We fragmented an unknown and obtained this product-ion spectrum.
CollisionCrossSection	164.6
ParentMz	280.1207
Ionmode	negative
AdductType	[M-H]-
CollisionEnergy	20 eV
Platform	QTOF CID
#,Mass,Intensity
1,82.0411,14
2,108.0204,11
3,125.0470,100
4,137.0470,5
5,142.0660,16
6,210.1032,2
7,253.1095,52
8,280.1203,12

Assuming [M-H]-, subtracting the adduct gives 280.1207 + 1.0073 = 281.1280 Da for the neutral.
How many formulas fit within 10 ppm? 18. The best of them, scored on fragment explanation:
C7H17ClFN9 +0.1 ppm, 91%
C15H15N5O +1.1 ppm, 99%
C12H16FN5O2 -2.9 ppm, 73%
Formula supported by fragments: C15H15N5O, +1.1 ppm, RDBE 11.
Candidate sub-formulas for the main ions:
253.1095 C14H13N4O-, loss of hydrogen cyanide (CHN)
142.0660 C10H8N-, loss of C5H6N4O
137.0470 C5H5N4O-, loss of C10H9N
125.0470 C4H5N4O-, loss of C11H9N
108.0204 C4H2N3O-, loss of C11H12N2
82.0411 C3H4N3-, loss of C12H10N2O
The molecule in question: (3S,4R)-4-phenyl-1-[2-(1H-1,2,4-triazol-3-yl)acetyl]pyrrolidine-3-carbonitrile (C15H15N5O), SMILES C(=O)(Cc1nc[nH]n1)N1CC(C#N)C(c2ccccc2)C1.
